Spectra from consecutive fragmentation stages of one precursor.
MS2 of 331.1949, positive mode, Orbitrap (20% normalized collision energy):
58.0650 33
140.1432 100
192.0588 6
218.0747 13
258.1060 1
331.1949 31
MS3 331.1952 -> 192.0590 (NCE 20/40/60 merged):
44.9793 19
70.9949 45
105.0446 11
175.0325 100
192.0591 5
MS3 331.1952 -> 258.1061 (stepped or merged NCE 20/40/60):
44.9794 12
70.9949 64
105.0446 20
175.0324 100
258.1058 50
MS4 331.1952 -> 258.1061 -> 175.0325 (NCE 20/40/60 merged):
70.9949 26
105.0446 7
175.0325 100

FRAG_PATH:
C18H27N4S+ -(C9H17N)-> C9H10N3S+
C18H27N4S+ -(C4H11N)-> C14H16N3S+ -(C5H9N)-> C9H7N2S+
Q: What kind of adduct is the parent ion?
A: [M+H]+
Q: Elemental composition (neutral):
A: C18H26N4S
Q: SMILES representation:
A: CC1(C)CC(NCc2csc(-c3ccccn3)n2)CC(C)(C)N1
